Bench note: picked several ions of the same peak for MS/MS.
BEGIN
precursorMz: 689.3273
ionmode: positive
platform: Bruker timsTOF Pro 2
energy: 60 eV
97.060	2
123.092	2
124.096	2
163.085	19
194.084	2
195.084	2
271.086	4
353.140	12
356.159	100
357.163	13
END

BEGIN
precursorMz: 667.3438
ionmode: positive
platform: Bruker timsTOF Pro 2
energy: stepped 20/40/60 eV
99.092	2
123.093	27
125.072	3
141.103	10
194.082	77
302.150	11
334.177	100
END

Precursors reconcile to 333.1690 from 689.3273 as [2M+Na]+, 333.1683 from 667.3438 as [2M+H]+.
Q: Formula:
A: C17H23N3O4
Q: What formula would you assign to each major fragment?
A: from the [2M+H]+ precursor, 334.177 C17H24N3O4+, 302.150 C16H20N3O3+, 194.082 C10H12NO3+, 141.103 C7H13N2O+, 123.093 C7H11N2+
Q: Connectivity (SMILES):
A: N1(C(=O)c2[nH]c(CC)c(C(=O)OC)c2C)C2CCC1CC(=O)NC2
